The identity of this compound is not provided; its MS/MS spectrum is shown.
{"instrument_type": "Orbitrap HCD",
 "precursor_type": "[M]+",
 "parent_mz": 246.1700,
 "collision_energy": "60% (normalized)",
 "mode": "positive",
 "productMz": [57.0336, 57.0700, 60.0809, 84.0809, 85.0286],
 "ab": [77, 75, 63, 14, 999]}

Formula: C12H24NO4+
Smiles: C(CCC)C(=O)OC(CC(=O)O)C[N+](C)(C)C
Name: Valerylcarnitine
